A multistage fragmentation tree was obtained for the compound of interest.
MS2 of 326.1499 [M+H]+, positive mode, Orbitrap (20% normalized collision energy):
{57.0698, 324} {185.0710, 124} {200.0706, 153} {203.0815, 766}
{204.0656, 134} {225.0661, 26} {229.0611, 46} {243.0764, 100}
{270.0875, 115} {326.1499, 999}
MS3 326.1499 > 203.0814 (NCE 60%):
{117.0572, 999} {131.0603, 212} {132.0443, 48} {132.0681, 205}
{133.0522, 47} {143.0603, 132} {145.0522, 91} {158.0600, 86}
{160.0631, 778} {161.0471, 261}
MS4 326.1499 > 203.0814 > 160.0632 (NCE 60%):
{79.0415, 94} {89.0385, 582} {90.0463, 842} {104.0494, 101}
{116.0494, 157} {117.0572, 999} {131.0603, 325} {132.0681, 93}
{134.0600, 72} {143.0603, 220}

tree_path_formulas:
C18H20N3O3+ -(C7H9NO)-> C11H11N2O2+ -(C2H3O)-> C9H8N2O+
Formula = C18H19N3O3
Smiles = c1c(OC)ccc2nccc(C(=O)Nc3cc(C(C)(C)C)no3)c12
